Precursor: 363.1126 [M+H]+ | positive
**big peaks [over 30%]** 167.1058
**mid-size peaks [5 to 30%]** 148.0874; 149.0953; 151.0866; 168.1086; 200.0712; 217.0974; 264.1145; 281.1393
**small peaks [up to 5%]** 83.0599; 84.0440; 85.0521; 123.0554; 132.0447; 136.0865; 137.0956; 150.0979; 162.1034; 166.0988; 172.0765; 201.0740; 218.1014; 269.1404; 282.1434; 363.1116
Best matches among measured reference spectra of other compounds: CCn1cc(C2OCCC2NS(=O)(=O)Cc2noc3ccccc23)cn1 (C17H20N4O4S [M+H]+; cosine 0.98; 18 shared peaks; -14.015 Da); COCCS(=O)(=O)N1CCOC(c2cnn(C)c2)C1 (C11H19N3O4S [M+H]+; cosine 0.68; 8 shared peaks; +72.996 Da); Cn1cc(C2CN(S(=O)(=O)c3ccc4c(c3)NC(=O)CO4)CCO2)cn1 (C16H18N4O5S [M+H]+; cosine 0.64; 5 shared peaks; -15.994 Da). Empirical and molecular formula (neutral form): C16H18N4O4S. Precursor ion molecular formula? C16H19N4O4S+. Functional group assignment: sulfonamide; benzene ring; pyrazole. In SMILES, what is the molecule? Cn1cc(C2OCCC2NS(=O)(=O)Cc2noc3ccccc23)cn1. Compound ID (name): 1-(1,2-benzoxazol-3-yl)-N-[(2R,3S)-2-(1-methyl-1H-pyrazol-4-yl)oxolan-3-yl]methanesulfonamide. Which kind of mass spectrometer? Bruker timsTOF Pro 2. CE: 20 eV. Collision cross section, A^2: 181.4.
